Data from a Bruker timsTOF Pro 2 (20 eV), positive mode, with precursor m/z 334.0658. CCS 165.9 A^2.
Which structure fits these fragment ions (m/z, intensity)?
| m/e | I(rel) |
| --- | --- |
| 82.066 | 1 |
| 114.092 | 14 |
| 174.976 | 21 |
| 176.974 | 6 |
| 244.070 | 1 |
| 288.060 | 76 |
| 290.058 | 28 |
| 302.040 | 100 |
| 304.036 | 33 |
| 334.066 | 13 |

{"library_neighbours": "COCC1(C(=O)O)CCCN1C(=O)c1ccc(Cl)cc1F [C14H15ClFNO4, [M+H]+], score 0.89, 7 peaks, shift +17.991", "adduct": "[M+H]+", "candidate_formulas": "C14H14ClF2NO4 (+1.7 ppm), C23H11NS (-8.1 ppm), C10H10ClF2N7O2 (+9.8 ppm); 87 CHNOPSFCl formulas within 10 ppm", "formula": "C14H14ClF2NO4", "fragments": "302.040 C13H11ClF2NO3+; 288.060 C13H13ClF2NO2+; 174.976 C7H2ClF2O+", "smiles": "COCC1(C(=O)O)CCCN1C(=O)c1ccc(F)c(Cl)c1F"}
